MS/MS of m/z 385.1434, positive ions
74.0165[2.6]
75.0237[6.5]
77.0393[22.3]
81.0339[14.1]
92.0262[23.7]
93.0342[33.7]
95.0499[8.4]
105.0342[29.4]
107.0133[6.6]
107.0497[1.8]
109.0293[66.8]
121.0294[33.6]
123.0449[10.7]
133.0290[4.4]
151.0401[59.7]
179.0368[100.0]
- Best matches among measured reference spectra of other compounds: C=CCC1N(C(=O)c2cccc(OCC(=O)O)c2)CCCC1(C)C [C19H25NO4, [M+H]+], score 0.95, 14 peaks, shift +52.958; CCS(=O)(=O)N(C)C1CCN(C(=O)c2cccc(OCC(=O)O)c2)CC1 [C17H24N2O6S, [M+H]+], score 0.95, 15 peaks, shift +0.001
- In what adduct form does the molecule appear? [M+H]+
- Theoretical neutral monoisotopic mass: 384.1355
- What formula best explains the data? C17H24N2O6S
- What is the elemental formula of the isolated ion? C17H25N2O6S+
- Major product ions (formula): 151.0401 C8H7O3+; 123.0449 C7H7O2+; 121.0294 C7H5O2+; 105.0342 C7H5O+; 93.0342 C6H5O+; 92.0262 C6H4O+; 81.0339 C5H5O+; 77.0393 C6H5+
- To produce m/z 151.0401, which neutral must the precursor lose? C9H18N2O3S
- Any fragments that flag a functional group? 105.0342 = benzoyl, 77.0393 = phenyl
- Structural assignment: C1CC(CN(C)S(C)(=O)=O)CN(C(=O)c2cccc(OCC(=O)O)c2)C1
- Instrument: Bruker timsTOF Pro 2
- Which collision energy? 60 eV
- CCS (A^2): 185.8
